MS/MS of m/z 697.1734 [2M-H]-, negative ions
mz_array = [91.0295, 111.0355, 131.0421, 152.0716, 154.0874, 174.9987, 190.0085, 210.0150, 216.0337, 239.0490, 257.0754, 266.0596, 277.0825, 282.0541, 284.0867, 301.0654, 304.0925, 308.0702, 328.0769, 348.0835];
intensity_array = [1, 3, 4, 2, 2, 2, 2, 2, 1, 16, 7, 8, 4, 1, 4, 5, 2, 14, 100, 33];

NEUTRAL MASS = 349.0908
FORMULA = C13H17F2N3O4S
FRAGMENTS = 348.0835 C13H16F2N3O4S-, 131.0421 C5H5F2N2-, 111.0355 C5H4FN2-
SMILES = O=C(O)C1CC12CCN(S(=O)(=O)c1cnn(CC(F)F)c1)CC2
INSTRUMENT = Bruker timsTOF Pro 2
COLLISION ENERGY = 60 eV
CCS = 248.7
